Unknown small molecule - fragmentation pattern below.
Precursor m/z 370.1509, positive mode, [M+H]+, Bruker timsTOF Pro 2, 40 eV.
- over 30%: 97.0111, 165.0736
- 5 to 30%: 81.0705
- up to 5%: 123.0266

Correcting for [M+H]+, the parent compound comes out at 370.1509 - 1.0073 = 369.1436 Da.
formula_candidates=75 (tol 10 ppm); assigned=C18H27NO3S2; error=+1.1 ppm; rdbe=6
Formulas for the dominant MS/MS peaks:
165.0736 C10H13S+, loss of C8H15NO3S
123.0266 C7H7S+, loss of C11H21NO3S
97.0111 C5H5S+, loss of C13H23NO3S
81.0705 C6H9+, loss of C12H19NO3S2
ID: CC1(C)CCN(C(=O)C2(c3cccs3)CCCCC2)CCS1(=O)=O  FORMULA: C18H27NO3S2
